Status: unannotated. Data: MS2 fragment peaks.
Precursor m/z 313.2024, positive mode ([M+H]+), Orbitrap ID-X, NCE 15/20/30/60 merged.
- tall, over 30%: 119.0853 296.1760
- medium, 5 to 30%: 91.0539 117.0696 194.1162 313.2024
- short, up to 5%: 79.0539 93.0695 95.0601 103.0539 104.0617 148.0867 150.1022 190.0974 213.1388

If [M+H]+ is correct, the neutral compound is 313.2024 - 1.0073 = 312.1951 Da.
We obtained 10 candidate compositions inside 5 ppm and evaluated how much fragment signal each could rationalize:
C18H24N4O +0.4 ppm, 100%
C8H22F2N10O +1.6 ppm, 83%
C18H32S2 +1.9 ppm, 61%
C15H25FN4O2 -3.3 ppm, 97%
C16H29N2O2P -4.9 ppm, 93%
Top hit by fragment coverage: C18H24N4O [+0.4 ppm, RDBE 9]
Fragment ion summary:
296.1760 C18H22N3O+, loss of ammonia (H3N)
194.1162 C9H14N4O+, loss of C9H11
190.0974 C10H12N3O+, loss of C8H13N
119.0853 C9H11+, loss of C9H14N4O
117.0696 C9H9+, loss of C9H16N4O
104.0617 C8H8+, loss of C10H17N4O
103.0539 C8H7+, loss of C10H18N4O
91.0539 C7H7+, loss of C11H18N4O; benzyl/tropylium
Bond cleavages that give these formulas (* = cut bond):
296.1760 *C(=O)CCC(NCc1cccc(CC)c1)C(*)c1cnn(C)c1
194.1162 *NC1CCC(=O)NC1c1cnn(C)c1
119.0853 *Cc1cccc(CC)c1
117.0696 *Cc1cccc(CC)c1
Answer: C18H24N4O, CCc1cccc(CNC2CCC(=O)NC2c2cnn(C)c2)c1
